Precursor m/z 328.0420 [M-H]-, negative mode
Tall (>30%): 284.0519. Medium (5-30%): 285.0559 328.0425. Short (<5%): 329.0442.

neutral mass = 329.0489
candidate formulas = C14H16ClNO4S (+1.3 ppm), C14H14Cl2FN3O (-1.6 ppm), C9H11ClF3N5O3 (-3.0 ppm), C10H14F2NO7P (+5.1 ppm), C8H14F2N5O3PS (-9.2 ppm); 88 CHNOPSFCl formulas within 10 ppm
formula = C14H16ClNO4S
precursor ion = C14H15ClNO4S-
fragments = 284.0519 C13H15ClNO2S-
groups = carboxylic acid, sulfonamide, benzene ring, aryl chloride
smiles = C1CCC(NS(=O)(=O)c2ccc(C(=O)O)cc2Cl)C2CC12
instrument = Bruker timsTOF Pro 2
collision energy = 20 eV
ccs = 177.3
